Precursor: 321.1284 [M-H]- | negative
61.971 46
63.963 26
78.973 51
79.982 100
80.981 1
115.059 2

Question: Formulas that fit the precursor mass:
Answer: C16H22N2O3S (+1.7 ppm), C19H18F4 (+3.8 ppm), C21H19FO2 (-3.8 ppm); 44 CHNOPSFCl formulas within 10 ppm
Question: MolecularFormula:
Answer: C16H22N2O3S
Question: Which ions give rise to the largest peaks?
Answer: 79.982 H2NO2S-, 78.973 HNO2S-, 61.971 NOS-
Question: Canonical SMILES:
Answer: Cc1ccccc1C1CC1C(=O)N1CCCC(S(N)(=O)=O)C1
Question: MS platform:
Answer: Bruker timsTOF Pro 2
Question: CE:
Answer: 60 eV
Question: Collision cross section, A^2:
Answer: 179.4
